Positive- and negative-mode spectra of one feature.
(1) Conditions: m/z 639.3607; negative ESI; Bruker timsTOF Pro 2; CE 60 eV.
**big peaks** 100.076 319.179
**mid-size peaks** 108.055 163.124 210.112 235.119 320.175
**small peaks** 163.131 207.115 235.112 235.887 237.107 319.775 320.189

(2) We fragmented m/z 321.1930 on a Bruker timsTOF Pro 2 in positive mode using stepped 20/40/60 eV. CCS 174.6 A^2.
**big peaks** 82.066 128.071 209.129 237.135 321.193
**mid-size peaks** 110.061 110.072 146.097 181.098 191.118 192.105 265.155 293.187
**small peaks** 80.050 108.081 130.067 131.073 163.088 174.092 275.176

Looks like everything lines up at 320.1840 from 639.3607 as [2M-H]-, 320.1857 from 321.1930 as [M+H]+ neutral.
1. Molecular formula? C16H24N4O3
2. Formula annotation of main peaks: from the [M+H]+ precursor, 237.135 C11H17N4O2+, 146.097 C10H12N+, 128.071 C6H10NO2+, 110.072 C5H8N3+, 82.066 C5H8N+
3. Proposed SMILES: CC(C)CC(=O)NC1CC(C(=O)O)CC1n1cc(C2CC2)nn1
